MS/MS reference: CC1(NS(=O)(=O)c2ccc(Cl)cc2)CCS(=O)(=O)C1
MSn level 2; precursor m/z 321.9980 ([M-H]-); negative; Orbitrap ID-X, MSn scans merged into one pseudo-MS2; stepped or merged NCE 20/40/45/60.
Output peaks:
**> 30 %** 321.9978 [C11H13ClNO4S2-] / 189.9733 [C6H5ClNO2S-] / 78.9853 [CH3O2S-] / 63.9619 [O2S-]
**5–30 %** 258.0359 [C11H13ClNO2S-] / 242.0042 [C10H9ClNO2S-] / 126.0115 / 125.0160 / 61.9705 [NOS-]
**≤ 5 %** 79.9811 [H2NO2S-] / 77.9655 [NO2S-] / 64.9700 [HO2S-]
